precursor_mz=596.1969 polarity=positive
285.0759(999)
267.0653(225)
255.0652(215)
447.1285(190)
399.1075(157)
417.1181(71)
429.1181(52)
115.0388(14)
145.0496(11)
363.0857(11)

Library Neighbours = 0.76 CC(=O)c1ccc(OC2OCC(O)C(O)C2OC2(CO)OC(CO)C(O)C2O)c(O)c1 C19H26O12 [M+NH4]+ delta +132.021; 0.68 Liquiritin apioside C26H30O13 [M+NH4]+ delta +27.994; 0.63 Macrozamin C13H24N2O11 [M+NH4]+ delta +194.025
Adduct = [M+NH4]+
Neutral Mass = 578.1636
Formula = C27H30O14
Precursor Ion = C27H34NO14+
Fragments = 285.0759 C16H13O5+; 267.0653 C16H11O4+; 255.0652 C15H11O4+
Smiles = COc1c(CO)c(OC2OC(COC3OCC(O)C(O)C3O)C(O)C(O)C2O)cc2c1C(=O)c1ccccc1C2=O
Name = damnacanthol-3-O-beta-primeveroside
Main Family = Rubiaceae
Instrument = Orbitrap ID-X
Collision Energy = NCE 15
